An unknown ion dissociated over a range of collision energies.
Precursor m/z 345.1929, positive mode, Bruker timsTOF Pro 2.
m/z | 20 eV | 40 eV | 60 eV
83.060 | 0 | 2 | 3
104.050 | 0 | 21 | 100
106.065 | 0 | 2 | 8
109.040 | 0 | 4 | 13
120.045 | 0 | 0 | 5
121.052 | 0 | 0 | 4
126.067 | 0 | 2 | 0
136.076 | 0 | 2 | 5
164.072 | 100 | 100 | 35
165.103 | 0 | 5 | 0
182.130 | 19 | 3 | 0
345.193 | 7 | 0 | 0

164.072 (C9H10NO2+) dominates at low energy and 104.050 (C7H6N+) at high energy.
ADDUCT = [M+H]+
FRAGMENTS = 182.130 C9H16N3O+; 164.072 C9H10NO2+; 109.040 C5H5N2O+; 104.050 C7H6N+
FORMULA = C18H24N4O3
SMILES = COC(=O)C(Cc1ccncc1)NC(=O)c1cnn(CC(C)C)c1C
